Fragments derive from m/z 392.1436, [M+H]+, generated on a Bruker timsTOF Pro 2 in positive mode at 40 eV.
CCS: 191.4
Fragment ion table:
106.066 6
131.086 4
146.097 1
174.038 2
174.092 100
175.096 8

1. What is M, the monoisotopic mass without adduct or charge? 391.1354
2. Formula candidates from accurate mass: C22H18F5N (+1.0 ppm), C22H21N3O2S (+2.2 ppm), C15H31Cl2NO4S (+3.2 ppm), C11H23F2N5O6S (+6.7 ppm); 123 CHNOPSFCl formulas within 10 ppm
3. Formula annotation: C22H21N3O2S
4. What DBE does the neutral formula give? 14
5. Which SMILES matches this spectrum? O=C1CCCN1c1ccc(CNC(=O)Cc2csc(-c3ccccc3)n2)cc1
